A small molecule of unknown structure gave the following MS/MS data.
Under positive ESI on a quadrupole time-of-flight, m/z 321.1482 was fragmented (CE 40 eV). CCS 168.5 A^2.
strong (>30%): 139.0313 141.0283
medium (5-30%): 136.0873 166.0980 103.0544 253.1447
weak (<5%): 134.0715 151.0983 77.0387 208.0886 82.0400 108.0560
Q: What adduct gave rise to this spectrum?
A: [M+H]+
Q: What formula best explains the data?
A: C16H21ClN4O
Q: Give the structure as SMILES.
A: COCc1nc2n(n1)CCCC2NCc1ccc(C)c(Cl)c1
Q: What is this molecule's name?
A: N-[(3-chloro-4-methylphenyl)methyl]-2-(methoxymethyl)-5H,6H,7H,8H-[1,2,4]triazolo[1,5-a]pyridin-8-amine
